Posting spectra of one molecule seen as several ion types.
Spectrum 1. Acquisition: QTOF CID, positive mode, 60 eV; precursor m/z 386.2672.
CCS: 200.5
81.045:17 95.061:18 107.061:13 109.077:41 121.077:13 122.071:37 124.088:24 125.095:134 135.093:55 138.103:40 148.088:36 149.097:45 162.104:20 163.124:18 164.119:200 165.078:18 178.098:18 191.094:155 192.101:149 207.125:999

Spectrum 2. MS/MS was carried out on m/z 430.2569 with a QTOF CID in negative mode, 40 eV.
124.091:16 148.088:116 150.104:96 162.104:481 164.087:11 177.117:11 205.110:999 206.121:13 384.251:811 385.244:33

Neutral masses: 385.2599 from 386.2672 as [M+H]+, 385.2587 from 430.2569 as [M+HCOO]-.
Formula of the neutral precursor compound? C20H31N7O. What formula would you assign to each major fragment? from the [M+HCOO]- precursor, 384.251 C20H30N7O-, 205.110 C10H13N4O-, 162.104 C9H12N3-, 150.104 C8H12N3-, 148.088 C8H10N3-. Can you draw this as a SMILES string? CCn1nccc1C1CCN(C(=O)NC2CCc3nnc(C(C)C)n3C2)CC1.
